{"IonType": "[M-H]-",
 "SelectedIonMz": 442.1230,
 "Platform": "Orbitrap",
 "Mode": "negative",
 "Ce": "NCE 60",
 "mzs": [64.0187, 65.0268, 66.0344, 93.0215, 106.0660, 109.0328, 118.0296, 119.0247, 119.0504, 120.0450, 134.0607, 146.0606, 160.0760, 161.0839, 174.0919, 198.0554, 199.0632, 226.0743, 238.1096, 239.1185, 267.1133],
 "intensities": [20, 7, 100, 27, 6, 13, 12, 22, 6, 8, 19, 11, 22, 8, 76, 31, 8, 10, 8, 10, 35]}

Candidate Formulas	C28H17F4N (+1.3 ppm), C12H26ClF3N5O5P (-2.1 ppm), C22H22FN3O4S (-2.8 ppm); 124 CHNOPSFCl formulas within 5 ppm
Formula	C22H22FN3O4S
Groups	amide, methoxy, aniline nitrogen, sulfonamide, benzene ring, aryl fluoride
Smiles	COc1ccc(CN(C(=O)c2cc(S(=O)(=O)Nc3ccccc3F)c[nH]2)C2CC2)cc1
